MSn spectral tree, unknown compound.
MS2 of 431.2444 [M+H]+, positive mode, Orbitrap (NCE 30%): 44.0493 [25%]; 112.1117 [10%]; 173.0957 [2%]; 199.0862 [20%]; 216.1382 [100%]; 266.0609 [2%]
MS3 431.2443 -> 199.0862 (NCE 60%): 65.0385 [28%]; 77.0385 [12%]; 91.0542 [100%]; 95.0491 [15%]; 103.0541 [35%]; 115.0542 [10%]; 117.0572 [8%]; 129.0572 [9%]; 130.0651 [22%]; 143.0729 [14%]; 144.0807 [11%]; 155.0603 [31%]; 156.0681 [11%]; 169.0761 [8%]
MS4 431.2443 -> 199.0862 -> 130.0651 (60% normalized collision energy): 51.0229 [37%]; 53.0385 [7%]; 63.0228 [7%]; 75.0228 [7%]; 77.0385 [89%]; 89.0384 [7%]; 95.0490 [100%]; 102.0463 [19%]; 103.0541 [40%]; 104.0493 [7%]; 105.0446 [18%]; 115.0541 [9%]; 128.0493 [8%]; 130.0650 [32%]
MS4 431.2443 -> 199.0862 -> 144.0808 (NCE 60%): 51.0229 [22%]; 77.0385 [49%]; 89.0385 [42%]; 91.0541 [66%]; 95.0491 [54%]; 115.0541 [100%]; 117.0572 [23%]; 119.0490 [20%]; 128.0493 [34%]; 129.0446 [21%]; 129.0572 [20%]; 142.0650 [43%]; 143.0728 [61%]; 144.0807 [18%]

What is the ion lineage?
C26H31N4O2+ -(C14H20N2O)-> C12H11N2O+ -(C3H3NO)-> C9H8N+
C26H31N4O2+ -(C14H20N2O)-> C12H11N2O+ -(C2HNO)-> C10H10N+
{"formula": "C26H30N4O2", "smiles": "c1ccc(C)c(-n2ncc(C(=O)NC3CC4(CCN(C)CC4)Oc4ccccc43)c2C)c1"}
